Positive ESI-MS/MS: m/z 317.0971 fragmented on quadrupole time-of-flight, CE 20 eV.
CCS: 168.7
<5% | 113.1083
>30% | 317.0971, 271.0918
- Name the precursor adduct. [M+H]+
- Which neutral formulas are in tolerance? C21H13FO2 (-0.4 ppm), C12H15F2N4O2P (-0.8 ppm), C13H15ClF2N4O (-1.3 ppm), C13H17FN2O4S (+1.6 ppm); 65 CHNOPSFCl formulas within 10 ppm
- Provide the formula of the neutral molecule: C13H17FN2O4S
- Best-matching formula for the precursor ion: C13H18FN2O4S+
- What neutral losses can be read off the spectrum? CH2O2 (formic acid (or H2O + CO)) to 271.0918
- Predicted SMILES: CC(C(=O)O)N1CCN(S(=O)(=O)c2ccccc2F)CC1
- What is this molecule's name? 2-[4-(2-fluorobenzenesulfonyl)piperazin-1-yl]propanoic acid
